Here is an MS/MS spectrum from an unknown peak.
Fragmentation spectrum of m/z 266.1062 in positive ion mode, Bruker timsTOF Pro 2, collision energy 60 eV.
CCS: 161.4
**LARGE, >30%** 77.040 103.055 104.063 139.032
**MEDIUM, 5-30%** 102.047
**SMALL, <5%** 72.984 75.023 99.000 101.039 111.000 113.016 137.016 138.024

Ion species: [M+H]+
So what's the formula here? C13H16ClN3O
Assigned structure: Cc1ccc(Cl)cc1CNc1nnc(C(C)C)o1
